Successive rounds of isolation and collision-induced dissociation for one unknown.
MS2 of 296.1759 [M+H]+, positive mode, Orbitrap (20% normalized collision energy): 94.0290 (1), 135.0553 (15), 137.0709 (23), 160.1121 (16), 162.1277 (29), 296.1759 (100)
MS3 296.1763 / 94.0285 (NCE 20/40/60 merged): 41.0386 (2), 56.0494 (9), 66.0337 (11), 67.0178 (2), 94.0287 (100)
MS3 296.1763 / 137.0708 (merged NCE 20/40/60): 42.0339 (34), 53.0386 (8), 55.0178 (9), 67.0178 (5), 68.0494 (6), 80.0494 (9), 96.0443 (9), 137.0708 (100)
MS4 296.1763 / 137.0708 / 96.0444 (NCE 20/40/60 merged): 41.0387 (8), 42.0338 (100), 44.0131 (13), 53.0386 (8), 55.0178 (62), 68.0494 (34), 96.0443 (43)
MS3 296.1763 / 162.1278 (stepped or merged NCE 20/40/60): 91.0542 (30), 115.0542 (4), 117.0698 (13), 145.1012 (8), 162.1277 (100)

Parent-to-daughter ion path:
C18H22N3O+, minus C13H18N2 gives C5H4NO+
C18H22N3O+, minus C11H13N gives C7H9N2O+, minus C2H3N gives C5H6NO+
C18H22N3O+, minus C7H6N2O gives C11H16N+
FORMULA: C18H21N3O
SMILES: Cc1ncc(C(=O)N2CCC(Cc3ccccc3)C2)c(C)n1
